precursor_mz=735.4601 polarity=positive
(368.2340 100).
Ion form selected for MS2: [2M+H]+
Which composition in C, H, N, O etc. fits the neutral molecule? C22H29N3O2
Which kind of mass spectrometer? Bruker timsTOF Pro 2
CE: 40 eV
CCS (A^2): 270.4
